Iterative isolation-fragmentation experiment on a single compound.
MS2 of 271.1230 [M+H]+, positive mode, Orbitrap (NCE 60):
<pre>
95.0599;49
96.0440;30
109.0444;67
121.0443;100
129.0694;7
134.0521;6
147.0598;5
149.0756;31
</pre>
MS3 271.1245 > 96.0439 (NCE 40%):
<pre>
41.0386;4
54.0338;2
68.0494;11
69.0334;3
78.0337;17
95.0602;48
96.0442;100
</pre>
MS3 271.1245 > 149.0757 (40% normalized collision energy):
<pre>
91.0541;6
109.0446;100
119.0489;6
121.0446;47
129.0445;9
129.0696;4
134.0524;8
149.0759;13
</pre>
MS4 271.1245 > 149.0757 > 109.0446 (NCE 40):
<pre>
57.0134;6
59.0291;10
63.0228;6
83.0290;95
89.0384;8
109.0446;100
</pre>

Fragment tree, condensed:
C16H16FN2O+ -(C11H10FN)-> C5H6NO+
C16H16FN2O+ -(C6H6N2O)-> C10H10F+ -(C3H4)-> C7H6F+
Formula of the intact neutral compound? C16H15FN2O. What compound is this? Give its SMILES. O=C(Nc1ccncc1)C1(c2ccc(F)cc2)CCC1.
